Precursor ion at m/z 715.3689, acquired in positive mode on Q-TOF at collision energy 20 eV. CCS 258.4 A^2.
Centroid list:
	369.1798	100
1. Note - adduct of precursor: [2M+Na]+
2. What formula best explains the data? C19H26N2O4
